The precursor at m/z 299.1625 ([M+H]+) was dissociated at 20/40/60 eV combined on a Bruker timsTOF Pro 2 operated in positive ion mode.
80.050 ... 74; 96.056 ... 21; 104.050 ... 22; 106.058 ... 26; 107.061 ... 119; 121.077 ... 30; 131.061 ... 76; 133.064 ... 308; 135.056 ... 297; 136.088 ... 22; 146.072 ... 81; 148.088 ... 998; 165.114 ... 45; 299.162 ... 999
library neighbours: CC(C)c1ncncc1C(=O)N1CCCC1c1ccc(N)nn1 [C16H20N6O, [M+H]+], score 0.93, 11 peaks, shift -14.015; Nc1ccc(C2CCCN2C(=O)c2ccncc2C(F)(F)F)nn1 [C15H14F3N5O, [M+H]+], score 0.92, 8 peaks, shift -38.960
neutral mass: 298.1542
candidate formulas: C14H23ClN4O (-2.7 ppm), C15H18N6O (+3.4 ppm), C10H24FN4O3P (-6.0 ppm); 29 CHNOPSFCl formulas within 10 ppm
formula: C15H18N6O
smiles: Cc1ncc(C(=O)N2CCCC2c2ccc(N)nn2)c(C)n1
